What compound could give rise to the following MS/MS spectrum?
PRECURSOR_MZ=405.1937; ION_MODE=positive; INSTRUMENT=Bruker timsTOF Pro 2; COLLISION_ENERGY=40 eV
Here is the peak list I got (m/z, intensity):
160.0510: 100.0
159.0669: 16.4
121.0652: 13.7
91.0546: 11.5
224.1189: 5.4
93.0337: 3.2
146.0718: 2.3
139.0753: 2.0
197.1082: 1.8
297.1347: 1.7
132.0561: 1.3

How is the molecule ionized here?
[M+H]+
Which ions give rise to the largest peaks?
160.0510 C8H6N3O+; 159.0669 C8H7N4+; 121.0652 C8H9O+; 91.0546 C7H7+
Loss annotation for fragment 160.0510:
C15H19NO2
Diagnostic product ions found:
91.0546 = benzyl/tropylium
Which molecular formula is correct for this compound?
C23H24N4O3
Anyone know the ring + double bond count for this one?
14
In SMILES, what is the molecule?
Cc1ccn2ncc(C(=O)NC3C4CCC(C4)C3C(=O)OCc3ccccc3)c2n1
